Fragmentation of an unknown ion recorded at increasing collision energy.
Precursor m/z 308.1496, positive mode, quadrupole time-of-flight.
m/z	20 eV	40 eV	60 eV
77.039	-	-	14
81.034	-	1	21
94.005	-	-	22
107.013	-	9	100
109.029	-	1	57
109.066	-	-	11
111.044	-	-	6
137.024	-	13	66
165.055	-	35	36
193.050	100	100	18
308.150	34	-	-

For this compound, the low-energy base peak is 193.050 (C10H9O4+) and the high-energy base peak is 107.013 (C6H3O2+).
What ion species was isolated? [M+H]+. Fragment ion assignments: 193.050 C10H9O4+, 165.055 C9H9O3+, 137.024 C7H5O3+, 109.066 C7H9O+, 109.029 C6H5O2+, 107.013 C6H3O2+, 94.005 C5H2O2+, 81.034 C5H5O+. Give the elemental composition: C16H21NO5. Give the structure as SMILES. COc1cc(C(=O)N2CC(C)OCC2C)cc2c1OCCO2.
